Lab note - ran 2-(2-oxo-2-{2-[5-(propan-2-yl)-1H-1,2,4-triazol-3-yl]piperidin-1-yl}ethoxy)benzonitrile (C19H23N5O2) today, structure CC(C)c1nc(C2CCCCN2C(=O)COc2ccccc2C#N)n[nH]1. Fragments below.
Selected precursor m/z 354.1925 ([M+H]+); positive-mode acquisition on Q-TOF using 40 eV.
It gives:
{84.0810, 507};{96.0811, 215};{112.0873, 243};{125.0919, 213};{126.1026, 94};{132.0448, 302};{138.1030, 94};{164.1187, 242};{166.1341, 118};{178.1344, 999};{221.1403, 98};{243.1155, 162}
CCS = 182.1
